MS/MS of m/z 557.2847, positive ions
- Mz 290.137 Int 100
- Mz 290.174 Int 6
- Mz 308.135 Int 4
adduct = [2M+Na]+
neutral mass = 267.1471
formula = C14H21NO4
precursor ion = C28H42N2NaO8+
fragments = 290.137 C14H21NNaO4+
instrument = Bruker timsTOF Pro 2
collision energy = 60 eV
ccs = 219.6
